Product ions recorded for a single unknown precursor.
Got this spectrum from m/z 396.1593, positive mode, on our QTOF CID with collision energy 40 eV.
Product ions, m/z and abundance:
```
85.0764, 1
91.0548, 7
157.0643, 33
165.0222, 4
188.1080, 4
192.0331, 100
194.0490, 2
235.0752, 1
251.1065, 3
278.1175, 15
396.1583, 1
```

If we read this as [M+H]+, the neutral should be 396.1593 - 1.0073 = 395.1520 Da.
Mass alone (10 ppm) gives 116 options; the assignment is C21H22ClN5O, error +1.9 ppm, RDBE 13.
Fragment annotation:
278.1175 C13H17ClN5+, loss of C8H6O
192.0331 C9H7ClN3+, loss of C12H16N2O
188.1080 C12H14NO+, loss of C9H9ClN4
157.0643 C11H9O+, loss of C10H14ClN5
91.0548 C7H7+, loss of C14H16ClN5O; benzyl/tropylium
Each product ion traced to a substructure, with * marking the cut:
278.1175 *N1CCN(Cc2ccc(Cl)cc2-n2cncn2)CC1
192.0331 *Cc1ccc(Cl)cc1-n1cncn1
188.1080 *CCN(CC*)C(=O)Cc1ccccc1
91.0548 *Cc1ccccc1
Identified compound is 1-(4-{[4-chloro-2-(1H-1,2,4-triazol-1-yl)phenyl]methyl}piperazin-1-yl)-2-phenylethan-1-one; C21H22ClN5O; C(C(=O)N1CCN(Cc2ccc(Cl)cc2-n2cncn2)CC1)c1ccccc1
